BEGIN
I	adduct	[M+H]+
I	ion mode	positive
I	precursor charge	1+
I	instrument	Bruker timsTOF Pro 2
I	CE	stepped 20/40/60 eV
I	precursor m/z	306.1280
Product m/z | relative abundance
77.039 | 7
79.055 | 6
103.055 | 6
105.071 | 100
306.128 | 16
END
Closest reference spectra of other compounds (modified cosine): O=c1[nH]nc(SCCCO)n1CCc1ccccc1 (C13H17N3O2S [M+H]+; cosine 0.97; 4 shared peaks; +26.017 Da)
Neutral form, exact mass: 305.1198
Candidate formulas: C10H22F3N3S2 (0.0 ppm), C15H19N3O2S (+3.0 ppm), C8H20FN3O8 (-8.9 ppm), C7H18ClF2N7O2 (+9.4 ppm), C11H23Cl2F2N3 (-9.8 ppm); 41 CHNOPSFCl formulas within 10 ppm
Deduce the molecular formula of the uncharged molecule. C15H19N3O2S
Inferred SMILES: Cc1ccccc1CSc1n[nH]c(=O)n1CC1CCCO1
